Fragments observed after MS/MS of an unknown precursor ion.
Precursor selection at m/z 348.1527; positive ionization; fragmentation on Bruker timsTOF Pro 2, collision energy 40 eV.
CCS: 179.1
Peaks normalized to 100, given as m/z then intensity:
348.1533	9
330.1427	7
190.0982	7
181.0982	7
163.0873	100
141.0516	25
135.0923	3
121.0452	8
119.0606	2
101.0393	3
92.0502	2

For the [M+H]+ case the neutral comes to 348.1527 - 1.0073 = 347.1454 Da.
Mass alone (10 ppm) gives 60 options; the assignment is C18H19F2N3O2, error +2.6 ppm, RDBE 10.
Taking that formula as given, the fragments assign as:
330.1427 C18H18F2N3O+, loss of water (H2O)
141.0516 C8H7F2+, loss of C10H13N3O2
121.0452 C8H6F+, loss of C10H14FN3O2
The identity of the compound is O=C(NCCc1cc(F)ccc1F)c1cc(N2CCOCC2)ccn1, formula C18H19F2N3O2.
